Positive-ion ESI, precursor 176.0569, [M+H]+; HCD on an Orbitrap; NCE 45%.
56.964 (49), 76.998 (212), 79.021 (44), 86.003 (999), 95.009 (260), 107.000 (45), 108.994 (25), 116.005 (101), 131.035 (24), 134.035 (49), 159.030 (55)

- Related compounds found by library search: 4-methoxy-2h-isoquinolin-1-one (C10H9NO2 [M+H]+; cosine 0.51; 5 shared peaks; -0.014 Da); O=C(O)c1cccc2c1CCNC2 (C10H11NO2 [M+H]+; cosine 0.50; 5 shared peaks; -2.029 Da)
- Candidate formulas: C7H5N5O (+1.2 ppm), C7H13NS2 (+3.9 ppm)
- Provide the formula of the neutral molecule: C7H5N5O
- What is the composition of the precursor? C7H6N5O+
